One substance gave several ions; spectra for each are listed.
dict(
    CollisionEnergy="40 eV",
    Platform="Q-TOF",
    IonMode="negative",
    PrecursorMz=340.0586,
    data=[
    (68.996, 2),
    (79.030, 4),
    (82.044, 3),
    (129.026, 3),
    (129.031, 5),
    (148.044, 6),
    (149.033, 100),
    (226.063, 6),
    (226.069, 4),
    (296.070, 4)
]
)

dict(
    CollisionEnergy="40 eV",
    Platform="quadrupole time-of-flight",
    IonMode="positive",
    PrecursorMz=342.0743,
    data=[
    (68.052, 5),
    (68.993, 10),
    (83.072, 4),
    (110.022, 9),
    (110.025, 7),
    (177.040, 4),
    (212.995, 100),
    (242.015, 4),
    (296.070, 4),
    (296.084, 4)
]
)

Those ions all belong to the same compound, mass 341.0659 from 340.0586 as [M-H]-; 341.0670 from 342.0743 as [M+H]+.
1. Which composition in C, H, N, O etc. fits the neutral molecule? C11H14F3N3O4S
2. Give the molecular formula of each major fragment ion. from the [M-H]- precursor, 296.070 C10H13F3N3O2S-; 226.063 C7H11F3N3S-; 149.033 C5H4F3N2-; 148.044 C5H10NO2S-; 79.030 C4H3N2-
3. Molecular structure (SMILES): Cn1ncc(S(=O)(=O)N2CCCC(C(=O)O)C2)c1C(F)(F)F
